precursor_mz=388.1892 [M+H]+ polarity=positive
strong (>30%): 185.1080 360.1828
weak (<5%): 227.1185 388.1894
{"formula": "C21H21N7O", "fragments": "227.1185 C14H15N2O+, 185.1080 C12H13N2+", "smiles": "Cc1nn(-c2ccccc2)c(C)c1CCC(=O)Nc1cccc(-n2cnnn2)c1", "name": "3-(3,5-dimethyl-1-phenyl-1H-pyrazol-4-yl)-N-[3-(1H-1,2,3,4-tetrazol-1-yl)phenyl]propanamide", "instrument": "Bruker timsTOF Pro 2", "collision_energy": "20 eV", "ccs": "187.2"}
